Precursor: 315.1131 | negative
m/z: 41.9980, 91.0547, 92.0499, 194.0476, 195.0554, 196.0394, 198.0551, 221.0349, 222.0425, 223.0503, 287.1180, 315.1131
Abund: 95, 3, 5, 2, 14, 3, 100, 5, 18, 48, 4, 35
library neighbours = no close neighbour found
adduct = [M-H]-
neutral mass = 316.1212
formula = C20H16N2O2
fragments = 287.1180 C19H15N2O-; 223.0503 C13H7N2O2-; 195.0554 C12H7N2O-; 92.0499 C6H6N-; 41.9980 CNO-
diagnostic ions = 41.9980 = cyanate
smiles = Cc1cccc(C(=O)Nc2ccc(C(=O)c3ccncc3)cc2)c1
instrument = Orbitrap ID-X
collision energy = 60% (normalized)
